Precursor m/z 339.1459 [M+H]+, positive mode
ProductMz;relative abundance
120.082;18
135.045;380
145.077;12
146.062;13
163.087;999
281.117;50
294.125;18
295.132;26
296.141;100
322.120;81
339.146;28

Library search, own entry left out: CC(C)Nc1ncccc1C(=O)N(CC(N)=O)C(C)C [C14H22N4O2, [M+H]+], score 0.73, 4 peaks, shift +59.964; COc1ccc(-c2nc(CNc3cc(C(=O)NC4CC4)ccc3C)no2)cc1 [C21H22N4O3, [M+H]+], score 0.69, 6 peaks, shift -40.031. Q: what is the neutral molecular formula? C18H18N4O3. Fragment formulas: 322.120 C18H16N3O3+; 296.141 C17H18N3O2+; 163.087 C9H11N2O+. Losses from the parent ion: H3N (ammonia) to 322.120; CHNO (isocyanic acid) to 296.141. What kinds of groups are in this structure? amide, methoxy, aniline nitrogen, benzene ring. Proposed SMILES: COc1ccc(-c2nc(CNc3ccc(C(N)=O)c(C)c3)no2)cc1. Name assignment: 4-({[5-(4-methoxyphenyl)-1,2,4-oxadiazol-3-yl]methyl}amino)-2-methylbenzamide. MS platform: Bruker timsTOF Pro 2. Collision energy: 20 eV. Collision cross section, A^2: 192.2.
